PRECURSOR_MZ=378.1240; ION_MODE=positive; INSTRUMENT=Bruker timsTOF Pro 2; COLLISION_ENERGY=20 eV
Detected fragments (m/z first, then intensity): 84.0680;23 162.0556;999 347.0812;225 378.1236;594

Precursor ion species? [M+H]+
Molecular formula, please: C16H19N5O4S
What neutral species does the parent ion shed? CH5N (methylamine) to 347.0812
RDBE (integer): 10
Enter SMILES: CNC(=O)c1cccc(C(=O)N2CCN(S(=O)(=O)c3cc[nH]n3)CC2)c1
